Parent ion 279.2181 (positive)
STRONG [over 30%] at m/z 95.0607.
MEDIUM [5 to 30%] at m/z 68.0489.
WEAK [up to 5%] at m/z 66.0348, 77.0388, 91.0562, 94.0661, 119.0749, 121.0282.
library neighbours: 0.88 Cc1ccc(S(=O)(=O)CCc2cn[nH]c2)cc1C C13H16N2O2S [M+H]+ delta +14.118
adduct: [M+H]+
formula: C15H26N4O
fragments: 95.0607 C5H7N2+, 68.0489 C4H6N+
smiles: Cc1nn(C(C)C)cc1CN(C)C1CCCCNC1=O
instrument: Bruker timsTOF Pro 2
collision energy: 60 eV
ccs: 168.3
